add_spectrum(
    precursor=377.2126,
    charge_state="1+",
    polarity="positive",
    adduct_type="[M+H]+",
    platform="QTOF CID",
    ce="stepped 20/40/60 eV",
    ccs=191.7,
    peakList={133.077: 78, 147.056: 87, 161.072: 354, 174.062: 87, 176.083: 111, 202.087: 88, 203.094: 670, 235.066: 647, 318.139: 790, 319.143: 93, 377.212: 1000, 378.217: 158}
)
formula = C18H28N6OS
smiles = CC(C)NC(=O)c1cnn2c1CC(CNc1nc(C(C)(C)C)ns1)CC2
